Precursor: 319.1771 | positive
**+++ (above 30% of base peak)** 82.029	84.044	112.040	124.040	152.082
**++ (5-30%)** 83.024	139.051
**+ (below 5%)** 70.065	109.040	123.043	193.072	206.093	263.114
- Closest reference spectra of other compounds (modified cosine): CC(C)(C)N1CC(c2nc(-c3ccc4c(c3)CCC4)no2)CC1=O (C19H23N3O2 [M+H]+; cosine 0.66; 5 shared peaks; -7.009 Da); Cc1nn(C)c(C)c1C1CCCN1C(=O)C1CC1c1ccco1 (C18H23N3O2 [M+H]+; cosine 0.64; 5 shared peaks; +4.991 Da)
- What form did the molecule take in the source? [M+H]+
- What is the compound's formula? C16H22N4O3
- Formula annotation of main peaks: 152.082 C7H10N3O+, 139.051 C6H7N2O2+, 84.044 C4H6NO+, 83.024 C3H3N2O+, 82.029 C4H4NO+
- Common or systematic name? 1-tert-butyl-4-[3-(2-propyl-1,3-oxazol-4-yl)-1,2,4-oxadiazol-5-yl]pyrrolidin-2-one
- Connectivity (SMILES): CCCc1nc(-c2noc(C3CC(=O)N(C(C)(C)C)C3)n2)co1
- Instrument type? Bruker timsTOF Pro 2
- CE: 40 eV
- Collision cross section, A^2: 182.1
